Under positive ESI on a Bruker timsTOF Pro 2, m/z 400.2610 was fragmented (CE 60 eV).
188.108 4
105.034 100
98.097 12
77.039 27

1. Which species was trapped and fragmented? [M+H]+
2. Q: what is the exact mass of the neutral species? 399.2522
3. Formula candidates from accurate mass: C20H34FN3O4 (+1.0 ppm), C21H30FN7 (-2.4 ppm), C23H33N3O3 (+3.8 ppm), C13H31F2N9O3 (+4.8 ppm), C18H34ClN7O (+6.0 ppm); 46 CHNOPSFCl formulas within 10 ppm
4. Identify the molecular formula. C23H33N3O3
5. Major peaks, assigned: 188.108 C12H14NO+, 105.034 C7H5O+, 98.097 C6H12N+, 77.039 C6H5+
6. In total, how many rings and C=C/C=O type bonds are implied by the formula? 9
7. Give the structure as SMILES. O=C(c1ccccc1)N1CCCC(C(=O)N2CCC(CN3CCOCC3)CC2)C1
